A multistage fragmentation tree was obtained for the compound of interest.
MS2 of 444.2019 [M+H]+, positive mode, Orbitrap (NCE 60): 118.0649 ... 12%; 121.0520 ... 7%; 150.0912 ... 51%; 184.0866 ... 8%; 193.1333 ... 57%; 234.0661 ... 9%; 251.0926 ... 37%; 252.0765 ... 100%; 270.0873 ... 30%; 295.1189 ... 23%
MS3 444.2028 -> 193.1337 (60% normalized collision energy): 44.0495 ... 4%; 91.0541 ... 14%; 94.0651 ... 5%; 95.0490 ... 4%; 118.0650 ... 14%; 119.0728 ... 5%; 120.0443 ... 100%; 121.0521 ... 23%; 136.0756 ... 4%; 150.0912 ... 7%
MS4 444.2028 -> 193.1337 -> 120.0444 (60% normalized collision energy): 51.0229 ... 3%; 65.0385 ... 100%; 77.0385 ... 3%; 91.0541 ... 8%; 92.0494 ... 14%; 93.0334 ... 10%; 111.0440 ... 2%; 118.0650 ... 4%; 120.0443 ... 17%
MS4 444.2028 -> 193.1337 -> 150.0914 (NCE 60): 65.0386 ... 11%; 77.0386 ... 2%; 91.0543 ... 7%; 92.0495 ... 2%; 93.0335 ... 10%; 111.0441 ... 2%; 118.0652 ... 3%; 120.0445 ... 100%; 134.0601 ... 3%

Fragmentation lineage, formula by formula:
C25H26N5O3+ -(C14H9N3O2)-> C11H17N2O+ -(C4H11N)-> C7H6NO+
C25H26N5O3+ -(C14H9N3O2)-> C11H17N2O+ -(C2H5N)-> C9H12NO+
FORMULA: C25H25N5O3
SMILES: COc1ccccc1N1CCN(C(=O)c2c[nH]c3c(c(C)nn3-c3ccccc3)c2=O)CC1
